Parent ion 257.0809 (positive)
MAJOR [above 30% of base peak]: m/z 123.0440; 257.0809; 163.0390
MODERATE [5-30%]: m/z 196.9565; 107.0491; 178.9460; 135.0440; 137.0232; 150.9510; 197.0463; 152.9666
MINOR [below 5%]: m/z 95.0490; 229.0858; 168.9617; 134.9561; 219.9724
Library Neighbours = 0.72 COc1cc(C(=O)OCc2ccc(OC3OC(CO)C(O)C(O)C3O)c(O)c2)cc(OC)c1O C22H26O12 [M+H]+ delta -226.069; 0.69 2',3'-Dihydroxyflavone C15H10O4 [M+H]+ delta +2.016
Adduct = [M+H]+
Candidate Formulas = C15H12O4 (+0.3 ppm), C7H14ClFN4O3 (-0.9 ppm), C13H14F2OS (+1.1 ppm), C7H16N2O6S (+2.8 ppm); 14 CHNOPSFCl formulas within 5 ppm
Formula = C15H12O4
Smiles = O=C1c2ccc(O)cc2OCC1c1ccc(O)cc1
Name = s-dihydrodaidzein
Instrument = Orbitrap ID-X
Collision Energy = NCE 20
